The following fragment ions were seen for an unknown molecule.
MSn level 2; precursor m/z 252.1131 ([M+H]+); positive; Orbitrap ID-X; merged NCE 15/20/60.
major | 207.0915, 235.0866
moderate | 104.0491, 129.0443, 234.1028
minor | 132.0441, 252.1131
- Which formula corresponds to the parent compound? C15H13N3O
- Report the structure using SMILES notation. c1ccc2c(c1)NC(=O)C(N)N=C2c1ccccc1
